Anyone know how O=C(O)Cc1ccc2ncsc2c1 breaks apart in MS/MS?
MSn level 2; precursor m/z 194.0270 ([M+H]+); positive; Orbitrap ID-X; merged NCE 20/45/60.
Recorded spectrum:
194.0269; 100.0 = C9H8NO2S+
149.0291; 49.2 = C8H7NS+
148.0213; 29.4 = C8H6NS+
121.0103; 5.2
176.0165; 4.8 = C9H6NOS+
150.0370; 2.5 = C8H8NS+
90.0461; 2.5
122.0181; 2.2
